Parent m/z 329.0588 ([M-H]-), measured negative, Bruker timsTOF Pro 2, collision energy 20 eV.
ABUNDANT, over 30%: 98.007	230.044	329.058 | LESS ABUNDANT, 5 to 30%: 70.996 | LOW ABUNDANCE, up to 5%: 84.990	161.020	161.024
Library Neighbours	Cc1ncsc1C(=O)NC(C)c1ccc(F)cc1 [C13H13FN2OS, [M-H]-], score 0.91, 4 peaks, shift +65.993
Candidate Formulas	C14H13F3N2O2S (+3.3 ppm), C11H20ClFN2O2S2 (+6.7 ppm), C12H20Cl2O6 (+7.2 ppm), C7H16ClF4N4O2P (+7.6 ppm); 98 CHNOPSFCl formulas within 10 ppm
Formula	C14H13F3N2O2S
Fragments	230.044 C10H7F3NO2-; 98.007 C4H4NS-
Groups	amide; benzene ring; thiazole; trifluoromethyl
Smiles	Cc1ncsc1C(=O)NC(C)c1ccc(OC(F)(F)F)cc1
Name	4-methyl-N-{1-[4-(trifluoromethoxy)phenyl]ethyl}-1,3-thiazole-5-carboxamide
